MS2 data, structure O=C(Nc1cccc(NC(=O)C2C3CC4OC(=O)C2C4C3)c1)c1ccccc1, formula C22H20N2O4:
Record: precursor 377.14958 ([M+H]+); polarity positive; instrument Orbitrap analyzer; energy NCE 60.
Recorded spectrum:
**HIGH (above 30% of base peak)** 91.05381 [C7H7+] 93.06947 [C7H9+] 105.03305 [C7H5O+] 110.05960
**MID (5-30%)** 77.03817 [C6H5+] 95.04871 [C6H7O+] 195.09137 [C13H11N2+] 213.10226 [C13H13N2O+]
